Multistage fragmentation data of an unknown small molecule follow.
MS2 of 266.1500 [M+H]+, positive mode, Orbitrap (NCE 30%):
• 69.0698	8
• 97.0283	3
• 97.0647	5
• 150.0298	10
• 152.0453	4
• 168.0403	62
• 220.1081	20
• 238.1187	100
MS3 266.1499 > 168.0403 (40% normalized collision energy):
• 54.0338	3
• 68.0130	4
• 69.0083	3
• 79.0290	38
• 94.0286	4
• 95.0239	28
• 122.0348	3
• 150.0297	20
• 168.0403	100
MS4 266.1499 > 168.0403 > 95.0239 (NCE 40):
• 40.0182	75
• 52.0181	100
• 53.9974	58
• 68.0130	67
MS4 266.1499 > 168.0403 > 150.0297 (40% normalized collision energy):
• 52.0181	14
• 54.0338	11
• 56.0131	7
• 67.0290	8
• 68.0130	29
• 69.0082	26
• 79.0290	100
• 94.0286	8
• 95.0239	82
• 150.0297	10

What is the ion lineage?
C13H20N3O3+ -(C7H14)-> C6H6N3O3+ -(C2H3NO2)-> C4H3N2O+
C13H20N3O3+ -(C7H14)-> C6H6N3O3+ -(H2O)-> C6H4N3O2+
1. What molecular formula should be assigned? C13H19N3O3
2. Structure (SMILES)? CCOC(=O)c1[nH]nc(NC(=O)C(C)C2CC2)c1C
